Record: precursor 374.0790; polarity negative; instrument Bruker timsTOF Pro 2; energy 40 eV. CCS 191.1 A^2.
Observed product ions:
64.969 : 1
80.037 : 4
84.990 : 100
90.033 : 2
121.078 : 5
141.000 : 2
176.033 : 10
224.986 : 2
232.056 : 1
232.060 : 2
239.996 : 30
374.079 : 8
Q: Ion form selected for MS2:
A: [M-H]-
Q: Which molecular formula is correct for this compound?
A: C15H16F3N3O3S
Q: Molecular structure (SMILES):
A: O=S(=O)(NCC1CCn2ccnc2C1)c1ccccc1OC(F)(F)F
